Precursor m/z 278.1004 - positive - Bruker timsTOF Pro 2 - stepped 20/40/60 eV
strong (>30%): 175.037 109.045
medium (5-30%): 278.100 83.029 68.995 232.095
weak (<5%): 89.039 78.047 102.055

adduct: [M+H]+
neutral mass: 277.0926
precursor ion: C12H15F3NO3+
fragments: 232.095 C11H13F3NO+, 175.037 C8H6F3O+, 68.995 CF3+
neutral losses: CH2O2 (formic acid (or H2O + CO)) to 232.095
formula: C12H14F3NO3
rdbe: 5
groups: carboxylic acid; tertiary amine; benzene ring; trifluoromethyl
smiles: CC(C(=O)O)N(C)Cc1cccc(OC(F)(F)F)c1
